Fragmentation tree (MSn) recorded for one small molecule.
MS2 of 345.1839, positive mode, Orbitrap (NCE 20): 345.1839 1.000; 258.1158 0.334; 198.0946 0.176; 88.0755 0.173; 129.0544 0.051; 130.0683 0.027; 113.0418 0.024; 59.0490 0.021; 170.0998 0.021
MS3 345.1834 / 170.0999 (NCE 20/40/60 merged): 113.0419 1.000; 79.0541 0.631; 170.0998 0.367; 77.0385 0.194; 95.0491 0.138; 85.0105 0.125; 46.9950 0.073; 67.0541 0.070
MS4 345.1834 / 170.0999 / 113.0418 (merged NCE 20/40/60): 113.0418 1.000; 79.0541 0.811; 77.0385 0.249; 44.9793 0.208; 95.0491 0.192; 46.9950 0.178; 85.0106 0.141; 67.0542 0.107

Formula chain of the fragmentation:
C16H29N2O4S+, minus C7H13NO4 gives C9H16NS+, minus C3H7N gives C6H9S+
- Precursor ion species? [M+H]+
- Based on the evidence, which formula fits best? C16H28N2O4S
- Deduced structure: CC(=O)OC(C)(C)C(=O)NCC1(N2CCOCC2)CCSCC1
